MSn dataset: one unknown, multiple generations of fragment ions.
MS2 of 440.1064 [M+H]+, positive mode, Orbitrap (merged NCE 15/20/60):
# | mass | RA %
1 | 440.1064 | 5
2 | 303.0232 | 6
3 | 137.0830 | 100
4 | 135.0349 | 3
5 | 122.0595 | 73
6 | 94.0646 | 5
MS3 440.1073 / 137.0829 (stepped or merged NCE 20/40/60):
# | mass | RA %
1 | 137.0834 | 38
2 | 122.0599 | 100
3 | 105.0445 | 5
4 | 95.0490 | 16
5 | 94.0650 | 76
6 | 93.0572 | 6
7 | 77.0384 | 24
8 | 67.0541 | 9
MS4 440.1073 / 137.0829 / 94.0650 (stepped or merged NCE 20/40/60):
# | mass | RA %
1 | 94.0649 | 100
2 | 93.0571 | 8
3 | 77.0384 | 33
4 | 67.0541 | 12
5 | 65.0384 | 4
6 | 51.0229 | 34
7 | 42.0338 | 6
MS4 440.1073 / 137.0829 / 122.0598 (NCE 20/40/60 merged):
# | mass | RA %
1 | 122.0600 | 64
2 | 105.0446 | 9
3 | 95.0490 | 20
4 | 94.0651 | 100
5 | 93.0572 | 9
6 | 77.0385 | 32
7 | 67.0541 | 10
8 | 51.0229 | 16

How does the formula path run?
C22H19FN3O4S+, minus C14H8FN2O3S gives C8H11NO+, minus C2H3O gives C6H8N+
C22H19FN3O4S+, minus C14H8FN2O3S gives C8H11NO+, minus CH3 gives C7H8NO+
Deduce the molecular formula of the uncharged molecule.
C22H18FN3O4S
Elucidated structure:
COc1ccc(C)cc1NS(=O)(=O)c1ccccc1-c1nc(-c2ccc(F)cc2)no1
Record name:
2-[3-(4-FLUOROPHENYL)-1,2,4-OXADIAZOL-5-YL]-N-(2-METHOXY-5-METHYLPHENYL)BENZENE-1-SULFONAMIDE
